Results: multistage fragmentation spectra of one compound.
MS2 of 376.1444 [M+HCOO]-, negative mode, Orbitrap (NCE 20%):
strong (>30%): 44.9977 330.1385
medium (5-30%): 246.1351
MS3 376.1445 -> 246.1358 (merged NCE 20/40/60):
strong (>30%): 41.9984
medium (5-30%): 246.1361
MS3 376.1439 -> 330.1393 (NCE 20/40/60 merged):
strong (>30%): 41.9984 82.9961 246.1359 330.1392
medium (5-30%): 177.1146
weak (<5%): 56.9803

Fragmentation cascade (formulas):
C17H22N5O3S- -(C5H6O2S)-> C12H16N5O-
C17H22N5O3S- -(CH2O2)-> C16H20N5OS-
Question: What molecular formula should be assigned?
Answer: C16H21N5OS
Question: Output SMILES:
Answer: C1CCCN1c1cc(NCCNC(=O)c2cccs2)nc(C)n1
